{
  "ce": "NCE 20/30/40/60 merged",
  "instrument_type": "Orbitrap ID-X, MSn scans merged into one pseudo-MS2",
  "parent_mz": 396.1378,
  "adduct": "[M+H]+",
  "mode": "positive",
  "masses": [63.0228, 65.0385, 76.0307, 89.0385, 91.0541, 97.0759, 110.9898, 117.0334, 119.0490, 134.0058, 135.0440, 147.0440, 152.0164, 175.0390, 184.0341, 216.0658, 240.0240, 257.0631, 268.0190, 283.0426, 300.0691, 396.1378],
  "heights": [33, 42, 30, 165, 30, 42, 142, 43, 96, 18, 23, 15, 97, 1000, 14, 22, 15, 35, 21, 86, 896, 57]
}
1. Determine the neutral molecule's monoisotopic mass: 395.1304
2. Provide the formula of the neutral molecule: C21H21N3O3S
3. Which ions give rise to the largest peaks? 300.0691 C16H14NO3S+; 175.0390 C10H7O3+; 152.0164 C7H6NOS+; 119.0490 C8H7O+; 89.0385 C7H5+
4. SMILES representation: COc1cccc2cc(C(=O)NCC(c3ccsc3)n3nc(C)cc3C)oc12
